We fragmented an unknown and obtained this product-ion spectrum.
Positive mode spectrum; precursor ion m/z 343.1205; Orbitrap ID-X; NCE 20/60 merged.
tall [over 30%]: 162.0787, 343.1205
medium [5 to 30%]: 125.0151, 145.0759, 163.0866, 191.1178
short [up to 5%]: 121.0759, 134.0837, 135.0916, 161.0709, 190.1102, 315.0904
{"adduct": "[M+H]+", "formula": "C19H19ClN2O2", "groups": "amide, lactam, benzene ring, aryl chloride", "smiles": "C1CC(=O)N(CC)c2ccc(NC(=O)Cc3ccccc3Cl)cc21"}
